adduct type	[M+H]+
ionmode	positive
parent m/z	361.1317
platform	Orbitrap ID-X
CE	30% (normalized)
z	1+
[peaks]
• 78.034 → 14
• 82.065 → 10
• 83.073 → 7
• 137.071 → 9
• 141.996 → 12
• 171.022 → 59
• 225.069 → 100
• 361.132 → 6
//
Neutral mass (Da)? 360.1256
What's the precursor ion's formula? C17H21N4O3S+
Which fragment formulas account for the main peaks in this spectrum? 225.069 C10H13N2O2S+; 171.022 C6H7N2O2S+; 78.034 C5H4N+
The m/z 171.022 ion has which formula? C6H7N2O2S+
Loss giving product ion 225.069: C7H8N2O
What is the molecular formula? C17H20N4O3S
In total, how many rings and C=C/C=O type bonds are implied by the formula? 10
Anyone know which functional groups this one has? sulfonamide; pyridine; pyrrolidine
Suggested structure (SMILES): O=S(=O)(c1cccnc1)N1CCC(COc2ccc(C3CC3)nn2)C1
